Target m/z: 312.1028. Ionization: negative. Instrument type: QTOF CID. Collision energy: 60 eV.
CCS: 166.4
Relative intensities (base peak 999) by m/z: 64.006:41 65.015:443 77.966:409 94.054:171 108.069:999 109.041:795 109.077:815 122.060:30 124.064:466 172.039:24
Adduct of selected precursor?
[M-H]-
Monoisotopic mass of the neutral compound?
313.1096
Report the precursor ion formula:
C13H18N3O4S-
Annotated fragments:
109.077 C6H9N2-; 108.069 C6H8N2-; 65.015 C3HN2-
How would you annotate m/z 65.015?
C3HN2-
Fragment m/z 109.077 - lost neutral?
C7H9NO4S
Write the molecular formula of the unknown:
C13H19N3O4S
Rings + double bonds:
6
Which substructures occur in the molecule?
carboxylic acid; sulfonamide; pyrrolidine; imidazole
Compound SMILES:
c1[nH]c(C(C)C)nc1S(=O)(=O)N1CC2(C)CC1(C(=O)O)C2
Common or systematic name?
4-methyl-2-{[2-(propan-2-yl)-1H-imidazol-4-yl]sulfonyl}-2-azabicyclo[2.1.1]hexane-1-carboxylic acid
